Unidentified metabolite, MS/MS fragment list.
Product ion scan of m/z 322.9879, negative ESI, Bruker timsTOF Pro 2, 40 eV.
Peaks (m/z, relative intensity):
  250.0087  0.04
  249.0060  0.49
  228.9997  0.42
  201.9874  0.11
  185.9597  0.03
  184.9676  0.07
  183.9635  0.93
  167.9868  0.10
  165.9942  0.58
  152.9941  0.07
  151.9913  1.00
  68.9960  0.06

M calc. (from [M-H]-): 322.9879 + 1.0073 = 323.9952 Da
Accurate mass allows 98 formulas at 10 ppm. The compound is C11H8ClF3N2O2S (+1.4 ppm, 7 rings plus double bonds).
Fragment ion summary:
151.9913 C7H3ClNO-, loss of C4H4F3NOS
68.9960 CF3-, loss of C10H7ClN2O2S
Likely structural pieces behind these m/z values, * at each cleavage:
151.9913 *c1nc2cc(Cl)ccc2o1
68.9960 *C(F)(F)F
Final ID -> O=C(CSc1nc2cc(Cl)ccc2o1)NCC(F)(F)F | C11H8ClF3N2O2S
